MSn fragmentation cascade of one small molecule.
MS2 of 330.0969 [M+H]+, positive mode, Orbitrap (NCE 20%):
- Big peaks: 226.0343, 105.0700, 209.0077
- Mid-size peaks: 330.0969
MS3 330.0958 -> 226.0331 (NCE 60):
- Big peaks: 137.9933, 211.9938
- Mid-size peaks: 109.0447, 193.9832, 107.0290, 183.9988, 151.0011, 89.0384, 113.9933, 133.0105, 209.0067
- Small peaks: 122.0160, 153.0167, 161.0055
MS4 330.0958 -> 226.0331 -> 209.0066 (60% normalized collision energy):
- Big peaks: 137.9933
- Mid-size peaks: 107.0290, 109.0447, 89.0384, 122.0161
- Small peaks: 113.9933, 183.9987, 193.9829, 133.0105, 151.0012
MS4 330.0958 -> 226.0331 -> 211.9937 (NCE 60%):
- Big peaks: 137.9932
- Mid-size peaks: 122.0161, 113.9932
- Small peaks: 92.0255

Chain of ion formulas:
C18H17FNO2S+ -(C8H8)-> C10H9FNO2S+ -(H3N)-> C10H6FO2S+
Q: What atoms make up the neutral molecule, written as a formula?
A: C18H16FNO2S
Q: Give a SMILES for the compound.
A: COc1c(C(=O)NC(C)c2ccccc2)sc2cccc(F)c12
